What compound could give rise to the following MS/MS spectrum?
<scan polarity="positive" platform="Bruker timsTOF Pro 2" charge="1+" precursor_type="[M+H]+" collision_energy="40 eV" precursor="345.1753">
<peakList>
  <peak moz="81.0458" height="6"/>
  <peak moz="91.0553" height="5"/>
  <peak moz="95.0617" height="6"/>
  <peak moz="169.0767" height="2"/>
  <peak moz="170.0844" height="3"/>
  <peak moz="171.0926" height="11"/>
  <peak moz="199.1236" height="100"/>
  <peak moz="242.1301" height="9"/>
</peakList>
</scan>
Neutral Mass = 344.1671
Precursor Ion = C18H25N4OS+
Fragments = 242.1301 C14H16N3O+; 199.1236 C13H15N2+; 95.0617 C5H7N2+; 91.0553 C7H7+; 81.0458 C4H5N2+
Diagnostic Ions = 91.0553 = benzyl/tropylium
Formula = C18H24N4OS
Rdbe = 9
Groups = urea; thioether; benzene ring; imidazole
Smiles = C(Cc1ccccc1)Cn1ccnc1CNC(=O)NCC1CSC1
